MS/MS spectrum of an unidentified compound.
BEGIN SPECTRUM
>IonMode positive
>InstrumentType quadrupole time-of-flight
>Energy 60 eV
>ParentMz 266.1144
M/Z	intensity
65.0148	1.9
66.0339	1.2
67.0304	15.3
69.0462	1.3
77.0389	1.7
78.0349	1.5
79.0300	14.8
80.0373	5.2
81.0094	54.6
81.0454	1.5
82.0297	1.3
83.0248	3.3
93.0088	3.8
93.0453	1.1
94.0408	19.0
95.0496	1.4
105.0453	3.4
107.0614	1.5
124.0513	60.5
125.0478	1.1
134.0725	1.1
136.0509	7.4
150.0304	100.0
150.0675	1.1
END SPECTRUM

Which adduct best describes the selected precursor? [M+H]+. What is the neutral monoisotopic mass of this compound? 265.1063. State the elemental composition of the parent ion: C12H16N3O4+. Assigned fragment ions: 150.0304 C6H4N3O2+; 136.0509 C6H6N3O+; 124.0513 C5H6N3O+; 94.0408 C4H4N3+; 79.0300 C4H3N2+. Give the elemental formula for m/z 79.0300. C4H3N2+. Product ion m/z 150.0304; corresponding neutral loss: C6H12O2. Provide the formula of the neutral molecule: C12H15N3O4. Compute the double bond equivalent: 7. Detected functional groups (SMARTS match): ester; amide; methoxy; pyrazole; alkyne. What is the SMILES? C#CCOCCC(=O)Nc1cc(C(=O)OC)nn1C.
